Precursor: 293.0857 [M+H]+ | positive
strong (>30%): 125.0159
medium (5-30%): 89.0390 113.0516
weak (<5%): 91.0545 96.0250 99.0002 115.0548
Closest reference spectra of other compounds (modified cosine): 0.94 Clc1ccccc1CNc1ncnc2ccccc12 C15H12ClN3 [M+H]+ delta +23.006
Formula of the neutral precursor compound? C15H14ClFN2O
Calculated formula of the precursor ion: C15H15ClFN2O+
Which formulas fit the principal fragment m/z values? 113.0516 C5H6FN2+
Candidate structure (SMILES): CC(C)(C(=O)Nc1ccncc1F)c1ccccc1Cl
Instrument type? Bruker timsTOF Pro 2
Which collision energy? 60 eV
Collision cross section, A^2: 164.6
